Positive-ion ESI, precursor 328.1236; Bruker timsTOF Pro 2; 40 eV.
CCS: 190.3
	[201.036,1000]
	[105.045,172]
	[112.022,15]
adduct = [M+H]+
formula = C16H17N5OS
rdbe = 11
groups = pyridine; thiazole
smiles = C(n1cc(-c2csc(-c3ccncc3)n2)nn1)C1(CC)COC1
name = 4-(4-{1-[(3-ethyloxetan-3-yl)methyl]-1H-1,2,3-triazol-4-yl}-1,3-thiazol-2-yl)pyridine
